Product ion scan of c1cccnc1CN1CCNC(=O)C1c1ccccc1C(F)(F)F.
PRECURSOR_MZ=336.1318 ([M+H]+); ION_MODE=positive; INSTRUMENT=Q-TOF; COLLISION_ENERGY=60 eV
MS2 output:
92.050	999
94.065	129
106.065	158
121.077	110
134.041	122
135.092	149
148.056	136
149.053	124
152.031	242
168.053	156
175.067	100
195.073	209
CCS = 168.1
